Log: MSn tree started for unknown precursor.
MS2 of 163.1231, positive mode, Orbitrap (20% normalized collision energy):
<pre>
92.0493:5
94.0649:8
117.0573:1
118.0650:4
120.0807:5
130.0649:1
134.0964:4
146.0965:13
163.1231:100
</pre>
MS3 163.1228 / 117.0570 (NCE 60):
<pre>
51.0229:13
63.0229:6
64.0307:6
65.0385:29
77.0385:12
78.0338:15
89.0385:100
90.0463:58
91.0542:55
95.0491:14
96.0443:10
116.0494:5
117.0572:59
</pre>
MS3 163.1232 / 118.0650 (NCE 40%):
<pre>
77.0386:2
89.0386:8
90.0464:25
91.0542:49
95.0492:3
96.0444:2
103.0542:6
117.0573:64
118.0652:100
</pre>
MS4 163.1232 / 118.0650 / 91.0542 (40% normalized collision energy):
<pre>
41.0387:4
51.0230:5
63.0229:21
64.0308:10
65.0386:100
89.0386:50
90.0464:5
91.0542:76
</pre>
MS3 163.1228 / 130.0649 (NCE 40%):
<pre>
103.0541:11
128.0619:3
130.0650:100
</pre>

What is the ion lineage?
C10H15N2+, minus C2H8N gives C8H7N+
C10H15N2+, minus C2H7N gives C8H8N+, minus CHN gives C7H7+
C10H15N2+, minus CH7N gives C9H8N+
adduct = [M+H]+
formula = C10H14N2
class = Alkaloids and derivatives
smiles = c1cncc(C2CCCCN2)c1
name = 3-(piperidin-2-yl)pyridine
reported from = Nicotiana glauca, Anabasis aphylla, Nicotiana tabacum, among others
